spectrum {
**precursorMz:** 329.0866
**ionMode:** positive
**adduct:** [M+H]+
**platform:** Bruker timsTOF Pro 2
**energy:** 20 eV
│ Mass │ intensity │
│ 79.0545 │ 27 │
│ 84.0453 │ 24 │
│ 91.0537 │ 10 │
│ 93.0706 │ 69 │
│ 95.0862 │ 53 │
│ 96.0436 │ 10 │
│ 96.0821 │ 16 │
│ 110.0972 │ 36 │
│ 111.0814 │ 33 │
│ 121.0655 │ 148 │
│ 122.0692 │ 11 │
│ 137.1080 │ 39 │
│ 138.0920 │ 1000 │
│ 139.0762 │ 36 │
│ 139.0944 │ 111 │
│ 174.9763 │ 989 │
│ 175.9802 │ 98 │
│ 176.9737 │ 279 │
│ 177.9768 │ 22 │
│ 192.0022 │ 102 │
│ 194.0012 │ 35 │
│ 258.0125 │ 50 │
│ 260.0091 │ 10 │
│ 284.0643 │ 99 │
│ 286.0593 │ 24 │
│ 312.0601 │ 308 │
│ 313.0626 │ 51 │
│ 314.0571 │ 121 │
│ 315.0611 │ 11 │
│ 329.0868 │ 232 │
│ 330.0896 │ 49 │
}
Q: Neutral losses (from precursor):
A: H3N (ammonia) to 312.0601
Q: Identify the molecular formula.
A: C15H15ClF2N2O2
Q: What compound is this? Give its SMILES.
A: O=C1CCC(NC(=O)c2c(F)ccc(F)c2Cl)C(C2CC2)N1
